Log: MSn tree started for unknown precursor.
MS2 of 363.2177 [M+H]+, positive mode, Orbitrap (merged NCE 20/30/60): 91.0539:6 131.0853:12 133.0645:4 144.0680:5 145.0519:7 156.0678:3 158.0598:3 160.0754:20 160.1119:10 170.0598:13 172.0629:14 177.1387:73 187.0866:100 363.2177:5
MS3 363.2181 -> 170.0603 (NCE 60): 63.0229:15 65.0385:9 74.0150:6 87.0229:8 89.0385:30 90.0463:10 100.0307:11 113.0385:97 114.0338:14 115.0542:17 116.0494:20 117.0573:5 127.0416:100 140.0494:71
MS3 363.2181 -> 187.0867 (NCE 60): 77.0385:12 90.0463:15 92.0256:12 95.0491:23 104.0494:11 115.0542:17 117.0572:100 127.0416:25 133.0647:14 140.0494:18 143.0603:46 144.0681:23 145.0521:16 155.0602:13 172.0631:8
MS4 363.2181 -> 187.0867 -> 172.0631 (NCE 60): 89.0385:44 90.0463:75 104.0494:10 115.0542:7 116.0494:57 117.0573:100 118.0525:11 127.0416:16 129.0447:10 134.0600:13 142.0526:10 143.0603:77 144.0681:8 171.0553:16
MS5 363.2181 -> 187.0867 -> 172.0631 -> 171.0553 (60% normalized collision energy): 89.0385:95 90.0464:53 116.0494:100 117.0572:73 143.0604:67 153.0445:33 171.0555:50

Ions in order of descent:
C22H27N4O+ -(C11H19N3)-> C11H8NO+
C22H27N4O+ -(C11H16N2)-> C11H11N2O+ -(CH3)-> C10H8N2O+ -(H)-> C10H7N2O+
Q: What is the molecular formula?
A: C22H26N4O
Q: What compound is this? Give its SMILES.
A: COc1ccc(-c2[nH]ncc2CN2CC(CN)C(c3ccccc3)C2)cc1
